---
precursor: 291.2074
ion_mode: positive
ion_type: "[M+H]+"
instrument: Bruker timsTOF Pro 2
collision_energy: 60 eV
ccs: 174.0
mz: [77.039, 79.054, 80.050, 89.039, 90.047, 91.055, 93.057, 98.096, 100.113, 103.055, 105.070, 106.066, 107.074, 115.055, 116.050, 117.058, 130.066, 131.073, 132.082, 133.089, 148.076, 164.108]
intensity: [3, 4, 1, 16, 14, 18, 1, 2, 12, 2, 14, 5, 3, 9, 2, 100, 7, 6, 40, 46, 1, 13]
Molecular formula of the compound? C17H26N2O2
Annotated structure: COCc1cccc(NC(C)C(=O)N2CCC(C)CC2)c1
